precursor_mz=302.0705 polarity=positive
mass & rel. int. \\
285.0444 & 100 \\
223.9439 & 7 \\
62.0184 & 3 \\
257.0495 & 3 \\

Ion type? [M+H]+
Anyone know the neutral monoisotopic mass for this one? 301.0633
Provide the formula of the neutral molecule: C13H11N5O2S
Identify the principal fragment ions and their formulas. 285.0444 C13H9N4O2S+
Name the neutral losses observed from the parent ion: H3N (ammonia) to 285.0444
Groups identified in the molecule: amide, thioether, benzene ring, pyrazole, pyrimidine
2D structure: NC(=O)CSc1nc2[nH]ncc2c(=O)n1-c1ccccc1
Instrument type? Orbitrap ID-X
Energy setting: NCE 20%
